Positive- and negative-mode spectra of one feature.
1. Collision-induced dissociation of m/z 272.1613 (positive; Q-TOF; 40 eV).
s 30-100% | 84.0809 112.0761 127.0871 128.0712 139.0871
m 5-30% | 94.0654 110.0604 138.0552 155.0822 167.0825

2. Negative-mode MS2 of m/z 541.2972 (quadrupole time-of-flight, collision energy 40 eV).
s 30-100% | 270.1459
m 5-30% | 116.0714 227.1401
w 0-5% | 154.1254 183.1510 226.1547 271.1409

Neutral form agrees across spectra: 271.1540 from 272.1613 as [M+H]+, 271.1522 from 541.2972 as [2M-H]-.
formula: C12H21N3O4
fragments: from the [2M-H]- precursor, 270.1459 C12H20N3O4-; 227.1401 C11H19N2O3-; 226.1547 C11H20N3O2-; 154.1254 C9H16NO-; 116.0714 C5H10NO2-
smiles: N1(C(N)=O)CCCC(C(=O)N(CC(=O)O)C(C)C)C1
